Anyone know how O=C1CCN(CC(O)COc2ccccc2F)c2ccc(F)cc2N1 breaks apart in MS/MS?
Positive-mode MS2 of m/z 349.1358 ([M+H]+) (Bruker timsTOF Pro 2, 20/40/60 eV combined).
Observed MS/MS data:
112.0566 7
125.0533 7
137.0522 28
138.0597 9
139.0669 9 C7H8FN2+
140.0753 7
148.0569 8
149.0524 10
150.0613 8
151.0674 44
153.0836 22
164.0758 17
177.0836 26
178.0910 37
193.0789 9
195.0942 8
289.1152 10 C16H15F2N2O+
307.1259 100 C16H17F2N2O2+
331.1259 8 C18H17F2N2O2+
349.1363 53 C18H19F2N2O3+
Collision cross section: 174.7
